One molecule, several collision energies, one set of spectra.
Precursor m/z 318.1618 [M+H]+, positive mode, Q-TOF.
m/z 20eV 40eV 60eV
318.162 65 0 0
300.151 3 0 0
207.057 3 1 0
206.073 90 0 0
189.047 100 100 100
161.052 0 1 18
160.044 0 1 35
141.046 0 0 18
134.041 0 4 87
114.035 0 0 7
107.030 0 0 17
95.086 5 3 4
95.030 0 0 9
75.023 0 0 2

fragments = 206.073 C10H9FN3O+, 189.047 C10H6FN2O+, 161.052 C9H6FN2+, 160.044 C9H5FN2+
formula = C17H20FN3O2
smiles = O=C(NC1CCC(CO)CC1)c1ccn(-c2ccc(F)cc2)n1
name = 1-(4-fluorophenyl)-N-[(1s,4s)-4-(hydroxymethyl)cyclohexyl]-1H-pyrazole-3-carboxamide
